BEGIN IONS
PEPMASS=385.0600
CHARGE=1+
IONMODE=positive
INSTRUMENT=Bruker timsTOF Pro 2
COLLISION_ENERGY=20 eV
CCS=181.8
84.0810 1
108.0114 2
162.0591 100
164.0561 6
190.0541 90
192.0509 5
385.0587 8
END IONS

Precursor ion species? [M+H]+. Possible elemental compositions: C14H16ClF3N2O3S (+1.3 ppm), C11H15Cl2FN6O4 (+3.0 ppm), C10H21ClO11S (+8.9 ppm), C14H16N4O5S2 (-9.1 ppm), C12H10F2N8O3S (-9.7 ppm); 213 CHNOPSFCl formulas within 10 ppm. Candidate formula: C14H16ClF3N2O3S. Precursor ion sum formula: C14H17ClF3N2O3S+. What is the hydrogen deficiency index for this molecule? 6. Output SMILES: CS(=O)(=O)N1CCCC(C(=O)Nc2ccc(Cl)c(C(F)(F)F)c2)C1. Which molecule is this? N-[4-chloro-3-(trifluoromethyl)phenyl]-1-methanesulfonylpiperidine-3-carboxamide.
